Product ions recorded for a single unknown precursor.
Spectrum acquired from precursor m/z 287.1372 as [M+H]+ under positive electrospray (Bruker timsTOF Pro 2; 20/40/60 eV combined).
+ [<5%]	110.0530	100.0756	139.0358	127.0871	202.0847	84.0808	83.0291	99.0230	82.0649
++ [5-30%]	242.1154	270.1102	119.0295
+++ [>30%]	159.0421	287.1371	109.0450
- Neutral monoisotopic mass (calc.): 286.1293
- What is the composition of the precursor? C14H18F3N2O+
- Annotate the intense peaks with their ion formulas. 270.1102 C14H15F3NO+; 242.1154 C13H15F3N+; 159.0421 C8H6F3+; 119.0295 C8H4F+; 109.0450 C7H6F+
- Any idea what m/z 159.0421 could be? C8H6F3+
- Neutral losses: H3N (ammonia) to 270.1102, CH3NO (formamide (or NH3 + CO)) to 242.1154
- List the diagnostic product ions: 84.0808 = tetrahydropyridinium (piperidine type)
- Provide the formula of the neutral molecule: C14H17F3N2O
- RDBE: 6
- Substructure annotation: amide; tertiary amine; benzene ring; piperidine; trifluoromethyl
- SMILES: NC(=O)C1CCCN(Cc2cccc(C(F)(F)F)c2)C1
- Which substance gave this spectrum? 1-{[3-(trifluoromethyl)phenyl]methyl}piperidine-3-carboxamide
